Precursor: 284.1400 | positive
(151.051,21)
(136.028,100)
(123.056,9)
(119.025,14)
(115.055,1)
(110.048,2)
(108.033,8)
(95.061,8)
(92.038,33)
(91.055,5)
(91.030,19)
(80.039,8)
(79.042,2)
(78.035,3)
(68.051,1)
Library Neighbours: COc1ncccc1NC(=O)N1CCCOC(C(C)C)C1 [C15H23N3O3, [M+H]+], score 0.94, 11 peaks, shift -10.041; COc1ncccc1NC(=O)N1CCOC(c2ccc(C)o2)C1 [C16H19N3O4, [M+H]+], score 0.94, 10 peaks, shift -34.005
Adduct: [M+H]+
Formula: C16H17N3O2
Groups: methoxy; urea; benzene ring; pyridine
Smiles: COc1ncccc1NC(=O)N1CCC1c1ccccc1
Instrument: Bruker timsTOF Pro 2
Collision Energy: 60 eV
Ccs: 165.6
